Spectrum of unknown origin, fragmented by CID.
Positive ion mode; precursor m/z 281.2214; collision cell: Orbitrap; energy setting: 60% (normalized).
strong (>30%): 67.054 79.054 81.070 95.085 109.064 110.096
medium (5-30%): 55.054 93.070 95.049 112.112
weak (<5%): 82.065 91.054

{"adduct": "[M+H]+", "precursor_ion": "C16H29N2O2+", "fragments": "110.096 C7H12N+; 109.064 C7H9O+; 95.085 C7H11+; 81.070 C6H9+; 67.054 C5H7+", "formula": "C16H28N2O2", "groups": "amide; methoxy; secondary amine", "smiles": "COC1CCC(CNC(=O)C2NCC23CCCC3)CC1"}
